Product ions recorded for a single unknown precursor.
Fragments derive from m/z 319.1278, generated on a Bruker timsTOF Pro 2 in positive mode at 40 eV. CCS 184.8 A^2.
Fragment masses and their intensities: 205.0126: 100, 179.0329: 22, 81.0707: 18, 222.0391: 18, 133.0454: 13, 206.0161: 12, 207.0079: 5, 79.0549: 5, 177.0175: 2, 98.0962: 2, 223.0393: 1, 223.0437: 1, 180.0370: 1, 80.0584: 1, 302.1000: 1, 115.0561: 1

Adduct [M+H]+ -> M = 319.1278 - 1.0073 = 318.1205 Da
How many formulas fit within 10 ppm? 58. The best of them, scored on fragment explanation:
C10H19N6O4P -0.1 ppm, 90%
C17H19FN2OS +1.0 ppm, 90%
C9H18N8O3S -5.5 ppm, 90%
Fragments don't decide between C17H19FN2OS and C10H19N6O4P here. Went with C17H19FN2OS (+1.0 ppm, RDBE 9).
Breaking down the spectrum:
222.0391 C11H9FNOS+, loss of C6H11N
205.0126 C11H6FOS+, loss of C6H14N2
179.0329 C10H8FS+, loss of C7H12N2O
81.0707 C6H9+, loss of C11H11FN2OS
Fragment-to-structure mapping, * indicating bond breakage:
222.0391 *NC(=O)c1cc(-c2ccc(F)cc2)cs1
205.0126 *C(=O)c1cc(-c2ccc(F)cc2)cs1
179.0329 *c1cc(-c2ccc(F)cc2)cs1
81.0707 *C1CCC(*)CC1
Compound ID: N-(4-aminocyclohexyl)-4-(4-fluorophenyl)thiophene-2-carboxamide; molecular formula C17H19FN2OS; SMILES NC1CCC(NC(=O)c2cc(-c3ccc(F)cc3)cs2)CC1
